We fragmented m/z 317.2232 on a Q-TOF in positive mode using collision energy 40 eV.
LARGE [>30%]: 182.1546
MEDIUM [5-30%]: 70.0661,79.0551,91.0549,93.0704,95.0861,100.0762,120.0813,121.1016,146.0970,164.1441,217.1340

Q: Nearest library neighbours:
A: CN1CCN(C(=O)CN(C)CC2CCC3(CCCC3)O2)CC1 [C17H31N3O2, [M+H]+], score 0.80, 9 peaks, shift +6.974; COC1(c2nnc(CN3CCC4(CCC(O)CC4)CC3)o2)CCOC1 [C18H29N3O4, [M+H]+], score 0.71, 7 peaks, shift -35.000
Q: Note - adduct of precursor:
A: [M+H]+
Q: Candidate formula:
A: C19H28N2O2
Q: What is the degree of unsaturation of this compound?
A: 7
Q: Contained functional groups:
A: amide; tertiary amine; benzene ring
Q: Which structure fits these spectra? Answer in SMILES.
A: Cc1ccc(NC(=O)CN(C)CC2CCC3(CCCC3)O2)cc1
Q: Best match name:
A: 2-[methyl({1-oxaspiro[4.4]nonan-2-yl}methyl)amino]-N-(4-methylphenyl)acetamide
